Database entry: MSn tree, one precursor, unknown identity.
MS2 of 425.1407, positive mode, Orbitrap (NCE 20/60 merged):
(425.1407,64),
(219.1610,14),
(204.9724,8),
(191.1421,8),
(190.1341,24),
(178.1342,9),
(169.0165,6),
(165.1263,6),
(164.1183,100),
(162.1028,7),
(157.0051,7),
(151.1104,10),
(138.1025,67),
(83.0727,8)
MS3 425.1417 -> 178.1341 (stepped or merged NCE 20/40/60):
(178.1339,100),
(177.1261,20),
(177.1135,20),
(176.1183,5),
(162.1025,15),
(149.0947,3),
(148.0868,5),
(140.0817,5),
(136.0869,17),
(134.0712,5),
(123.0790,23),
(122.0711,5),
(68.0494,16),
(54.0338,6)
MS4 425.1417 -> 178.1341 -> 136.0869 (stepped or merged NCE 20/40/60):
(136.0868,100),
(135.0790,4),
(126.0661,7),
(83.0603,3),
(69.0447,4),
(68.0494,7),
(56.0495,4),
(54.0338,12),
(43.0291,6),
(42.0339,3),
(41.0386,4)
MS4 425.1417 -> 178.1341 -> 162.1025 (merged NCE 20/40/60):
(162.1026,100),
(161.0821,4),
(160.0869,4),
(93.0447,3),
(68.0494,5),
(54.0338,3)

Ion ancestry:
C19H26ClN4O3S+ -(C9H10ClNO3S)-> C10H16N3+ -(C3H6)-> C7H10N3+
C19H26ClN4O3S+ -(C9H10ClNO3S)-> C10H16N3+ -(CH4)-> C9H12N3+
Adduct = [M+H]+
Formula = C19H25ClN4O3S
Smiles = COc1ccc(S(=O)(=O)N2CCCC(c3nnc4n3CCCCC4)C2)cc1Cl
